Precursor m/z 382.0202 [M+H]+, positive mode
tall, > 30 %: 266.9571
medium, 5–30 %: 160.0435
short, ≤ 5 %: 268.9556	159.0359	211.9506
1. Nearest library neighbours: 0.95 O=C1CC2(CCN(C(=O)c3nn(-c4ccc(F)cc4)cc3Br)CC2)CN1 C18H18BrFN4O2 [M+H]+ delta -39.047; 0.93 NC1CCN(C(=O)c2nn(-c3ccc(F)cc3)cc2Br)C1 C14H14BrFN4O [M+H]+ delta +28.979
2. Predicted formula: C15H13BrFN3O3
3. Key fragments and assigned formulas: 266.9571 C10H5BrFN2O+; 160.0435 C9H5FN2+
4. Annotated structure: O=C(O)CN(C(=O)c1nn(-c2ccc(F)cc2)cc1Br)C1CC1
5. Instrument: Bruker timsTOF Pro 2
6. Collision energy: 40 eV
7. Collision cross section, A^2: 174.5
